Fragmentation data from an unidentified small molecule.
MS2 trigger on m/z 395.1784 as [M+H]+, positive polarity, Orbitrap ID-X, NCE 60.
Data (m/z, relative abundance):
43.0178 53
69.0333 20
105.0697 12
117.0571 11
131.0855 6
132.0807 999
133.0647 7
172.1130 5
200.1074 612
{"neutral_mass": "394.1715", "precursor_ion": "C23H27N2O2S+", "fragments": "200.1074 C13H14NO+; 132.0807 C9H10N+; 43.0178 C2H3O+", "formula": "C23H26N2O2S", "rdbe": "12", "groups": "amide; thioether; benzene ring", "smiles": "CCc1ccc(-c2nc(CSCC(=O)NCCc3ccccc3)c(C)o2)cc1", "name": "iCRT3"}
